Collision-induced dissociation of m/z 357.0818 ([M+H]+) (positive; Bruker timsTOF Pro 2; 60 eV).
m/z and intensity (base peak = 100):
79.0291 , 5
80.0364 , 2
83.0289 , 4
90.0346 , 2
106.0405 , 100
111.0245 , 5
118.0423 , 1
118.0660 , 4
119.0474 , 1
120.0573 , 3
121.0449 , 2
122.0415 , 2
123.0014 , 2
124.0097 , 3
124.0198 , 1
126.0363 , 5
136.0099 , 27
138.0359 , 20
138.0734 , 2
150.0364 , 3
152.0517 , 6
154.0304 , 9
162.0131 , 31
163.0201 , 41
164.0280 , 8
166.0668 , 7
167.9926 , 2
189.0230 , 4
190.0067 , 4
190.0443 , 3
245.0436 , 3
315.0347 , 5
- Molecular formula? C17H13FN4O2S
- Write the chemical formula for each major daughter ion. 163.0201 C9H4FO2+; 154.0304 C7H5FNO2+; 138.0359 C7H5FNO+
- Structure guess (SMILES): CC1CN(C(=O)c2cnc(-c3ncccn3)s2)c2cccc(F)c2O1
